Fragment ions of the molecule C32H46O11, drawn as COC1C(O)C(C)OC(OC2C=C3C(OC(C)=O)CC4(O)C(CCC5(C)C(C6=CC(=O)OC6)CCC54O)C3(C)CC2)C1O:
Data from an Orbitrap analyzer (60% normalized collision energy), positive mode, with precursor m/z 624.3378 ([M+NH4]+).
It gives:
{"data": [[55.054, 0.17], [83.049, 0.19], [85.028, 0.34], [85.065, 0.40], [87.044, 1.00], [105.070, 0.13], [111.044, 0.17], [119.086, 0.39], [131.086, 0.13], [145.101, 0.14], [157.101, 0.13], [173.097, 0.18]]}
